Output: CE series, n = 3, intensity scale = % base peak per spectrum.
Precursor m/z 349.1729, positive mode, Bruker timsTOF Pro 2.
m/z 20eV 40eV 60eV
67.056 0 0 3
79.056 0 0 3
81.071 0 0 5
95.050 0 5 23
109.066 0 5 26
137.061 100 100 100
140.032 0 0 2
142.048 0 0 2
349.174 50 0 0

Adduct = [M+H]+
Formula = C19H22F2N2O2
Smiles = Cc1oc(C)c(C(=O)NCC2CCN(c3ccc(F)c(F)c3)C2)c1C
